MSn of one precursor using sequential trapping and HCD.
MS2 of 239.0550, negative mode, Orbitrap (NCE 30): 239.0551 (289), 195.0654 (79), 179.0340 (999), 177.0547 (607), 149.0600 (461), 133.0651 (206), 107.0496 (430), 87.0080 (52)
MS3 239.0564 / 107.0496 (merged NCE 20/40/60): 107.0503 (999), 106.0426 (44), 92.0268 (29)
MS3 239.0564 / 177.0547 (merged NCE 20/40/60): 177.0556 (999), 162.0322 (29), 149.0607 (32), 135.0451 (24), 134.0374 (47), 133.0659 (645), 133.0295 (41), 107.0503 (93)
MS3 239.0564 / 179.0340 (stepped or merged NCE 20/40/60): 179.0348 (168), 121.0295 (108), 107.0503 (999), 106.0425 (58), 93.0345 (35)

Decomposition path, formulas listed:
C11H11O6-, minus C4H4O5 gives C7H7O-
C11H11O6-, minus CH2O3 gives C10H9O3-
C11H11O6-, minus C2H4O2 gives C9H7O4-
- Adduct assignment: [M-H]-
- Molecular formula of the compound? C11H12O6
- Give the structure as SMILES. O=C(O)CC(O)(Cc1ccc(O)cc1)C(=O)O
- Proposed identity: Eucomic acid
- Reported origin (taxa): Vicia faba
